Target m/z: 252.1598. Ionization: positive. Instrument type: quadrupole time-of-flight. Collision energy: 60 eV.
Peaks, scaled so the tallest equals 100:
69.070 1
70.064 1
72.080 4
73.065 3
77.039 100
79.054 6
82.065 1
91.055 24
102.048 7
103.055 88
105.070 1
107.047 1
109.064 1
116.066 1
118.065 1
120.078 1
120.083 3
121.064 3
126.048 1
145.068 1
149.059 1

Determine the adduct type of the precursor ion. [M+H]+. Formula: C14H21NO3. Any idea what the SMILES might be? C(C)(C)C(O)CC(=O)NC(CO)c1ccccc1. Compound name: 3-hydroxy-N-(2-hydroxy-1-phenylethyl)-4-methylpentanamide.
